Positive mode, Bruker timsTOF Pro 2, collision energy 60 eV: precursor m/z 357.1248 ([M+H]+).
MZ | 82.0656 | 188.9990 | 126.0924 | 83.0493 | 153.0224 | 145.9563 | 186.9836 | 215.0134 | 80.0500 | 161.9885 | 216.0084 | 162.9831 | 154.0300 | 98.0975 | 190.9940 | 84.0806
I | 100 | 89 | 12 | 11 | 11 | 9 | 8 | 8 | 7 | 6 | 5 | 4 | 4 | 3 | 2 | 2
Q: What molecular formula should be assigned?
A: C16H22Cl2N4O
Q: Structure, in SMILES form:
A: O=C(CC1CCNCC1)N1CCN(c2ncc(Cl)cc2Cl)CC1
